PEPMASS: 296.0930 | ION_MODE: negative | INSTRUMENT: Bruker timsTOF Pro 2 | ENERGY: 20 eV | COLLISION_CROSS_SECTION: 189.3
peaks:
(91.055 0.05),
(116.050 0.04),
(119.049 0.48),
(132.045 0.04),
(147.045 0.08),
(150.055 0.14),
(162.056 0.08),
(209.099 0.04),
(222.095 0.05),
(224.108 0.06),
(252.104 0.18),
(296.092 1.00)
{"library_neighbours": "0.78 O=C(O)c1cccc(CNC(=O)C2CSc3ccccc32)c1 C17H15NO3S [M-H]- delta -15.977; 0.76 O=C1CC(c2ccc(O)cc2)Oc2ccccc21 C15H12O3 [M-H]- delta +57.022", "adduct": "[M-H]-", "candidate_formulas": "C17H15NO4 (+0.6 ppm), C14H16FNO5 (-3.3 ppm), C11H16N5O3P (+4.0 ppm); 37 CHNOPSFCl formulas within 10 ppm", "formula": "C17H15NO4", "precursor_ion": "C17H14NO4-", "groups": "carboxylic acid; amide; benzene ring", "smiles": "O=C(O)c1cccc(CNC(=O)C2COc3ccccc32)c1"}
